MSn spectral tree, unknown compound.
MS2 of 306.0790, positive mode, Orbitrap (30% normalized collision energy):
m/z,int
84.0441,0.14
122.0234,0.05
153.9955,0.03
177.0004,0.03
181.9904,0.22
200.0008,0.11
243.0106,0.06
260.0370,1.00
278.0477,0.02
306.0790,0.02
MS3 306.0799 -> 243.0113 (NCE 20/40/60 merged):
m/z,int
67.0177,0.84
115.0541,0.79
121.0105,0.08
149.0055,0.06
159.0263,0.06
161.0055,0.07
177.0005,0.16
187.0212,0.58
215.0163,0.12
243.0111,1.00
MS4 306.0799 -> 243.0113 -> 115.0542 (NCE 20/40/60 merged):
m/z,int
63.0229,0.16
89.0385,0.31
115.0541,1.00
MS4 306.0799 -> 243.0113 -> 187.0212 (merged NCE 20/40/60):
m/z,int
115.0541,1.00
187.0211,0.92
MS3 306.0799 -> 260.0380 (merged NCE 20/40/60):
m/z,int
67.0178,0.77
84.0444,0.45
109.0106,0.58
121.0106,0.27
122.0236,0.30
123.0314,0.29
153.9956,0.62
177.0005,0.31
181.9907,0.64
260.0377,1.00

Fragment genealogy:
C15H16NO4S+ -(C2H9NO)-> C13H7O3S+ -(C2O2)-> C11H7OS+
C15H16NO4S+ -(C2H6O)-> C13H10NO3S+
{"adduct": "[M+H]+", "formula": "C15H15NO4S", "smiles": "CCOC(=O)c1c(C)[nH]c(=O)c(Sc2ccccc2)c1O"}
